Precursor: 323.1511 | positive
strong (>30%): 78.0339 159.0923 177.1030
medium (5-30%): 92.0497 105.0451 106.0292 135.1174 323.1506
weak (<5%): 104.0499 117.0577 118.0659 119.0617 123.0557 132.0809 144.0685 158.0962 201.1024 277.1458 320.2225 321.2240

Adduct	[M+H]+
Neutral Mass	322.1430
Candidate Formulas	C12H23ClF4N2O (+1.0 ppm), C18H18N4O2 (+2.6 ppm), C17H22O6 (+6.8 ppm); 39 CHNOPSFCl formulas within 10 ppm
Formula	C18H18N4O2
Fragments	177.1030 C10H13N2O+; 159.0923 C10H11N2+; 106.0292 C6H4NO+; 105.0451 C6H5N2+; 78.0339 C5H4N+
Smiles	CC(C)C(NC(=O)c1ccccn1)c1nc(-c2ccccc2)no1
Instrument	Bruker timsTOF Pro 2
Collision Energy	20/40/60 eV combined
Ccs	176.8
